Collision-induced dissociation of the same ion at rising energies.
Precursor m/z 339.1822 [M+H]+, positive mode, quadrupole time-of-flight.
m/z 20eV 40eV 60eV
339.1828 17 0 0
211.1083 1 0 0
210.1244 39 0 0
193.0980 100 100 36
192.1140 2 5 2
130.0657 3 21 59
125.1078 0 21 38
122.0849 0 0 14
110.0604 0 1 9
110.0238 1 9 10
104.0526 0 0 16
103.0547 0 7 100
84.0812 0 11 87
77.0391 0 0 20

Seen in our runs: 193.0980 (C10H13N2O2+) tops the low-energy scan, 103.0547 (C8H7+) tops the high-energy scan.
fragments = 210.1244 C10H16N3O2+, 193.0980 C10H13N2O2+, 130.0657 C9H8N+, 125.1078 C7H13N2+, 122.0849 C7H10N2+, 103.0547 C8H7+, 77.0391 C6H5+
formula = C19H22N4O2
name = 2-tert-butyl-N-[1-(3-cyanophenyl)ethyl]-4-methyl-6-oxo-1,6-dihydropyrimidine-5-carboxamide
smiles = Cc1nc(C(C)(C)C)[nH]c(=O)c1C(=O)NC(C)c1cccc(C#N)c1
